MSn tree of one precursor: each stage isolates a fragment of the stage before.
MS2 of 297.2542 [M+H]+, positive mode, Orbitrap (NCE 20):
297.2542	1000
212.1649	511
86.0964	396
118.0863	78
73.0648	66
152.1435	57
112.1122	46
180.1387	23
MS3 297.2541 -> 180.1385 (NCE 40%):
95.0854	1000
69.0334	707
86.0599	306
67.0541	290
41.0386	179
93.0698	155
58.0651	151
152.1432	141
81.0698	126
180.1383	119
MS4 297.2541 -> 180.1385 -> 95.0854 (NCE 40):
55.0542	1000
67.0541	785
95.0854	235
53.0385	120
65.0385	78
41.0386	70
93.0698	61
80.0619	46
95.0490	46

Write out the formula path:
C17H33N2O2+ -(C6H15NO)-> C11H18NO+ -(C4H7NO)-> C7H11+
1. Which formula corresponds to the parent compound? C17H32N2O2
2. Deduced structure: COC(C)(C)C(=O)NCC1(N2CCCCC2)CCCCC1
